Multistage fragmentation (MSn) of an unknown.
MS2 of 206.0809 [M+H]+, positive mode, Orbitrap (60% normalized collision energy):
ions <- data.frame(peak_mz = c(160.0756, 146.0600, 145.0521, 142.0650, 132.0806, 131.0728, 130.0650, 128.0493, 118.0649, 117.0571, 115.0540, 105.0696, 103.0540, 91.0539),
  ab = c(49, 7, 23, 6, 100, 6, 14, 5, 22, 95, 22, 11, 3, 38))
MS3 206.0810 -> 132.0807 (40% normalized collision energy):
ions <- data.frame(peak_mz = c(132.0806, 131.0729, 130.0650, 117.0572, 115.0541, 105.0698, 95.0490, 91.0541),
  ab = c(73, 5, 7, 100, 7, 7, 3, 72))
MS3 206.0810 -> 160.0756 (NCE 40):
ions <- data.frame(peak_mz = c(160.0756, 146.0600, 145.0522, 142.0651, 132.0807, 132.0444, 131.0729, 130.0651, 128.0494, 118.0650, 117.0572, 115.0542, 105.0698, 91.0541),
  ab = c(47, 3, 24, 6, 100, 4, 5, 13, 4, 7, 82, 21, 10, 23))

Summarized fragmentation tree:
C11H12NO3+ -(C2H2O3)-> C9H10N+
C11H12NO3+ -(CH2O2)-> C10H10NO+
1. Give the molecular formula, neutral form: C11H11NO3
2. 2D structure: CN1C(=O)CC(C(=O)O)c2ccccc21
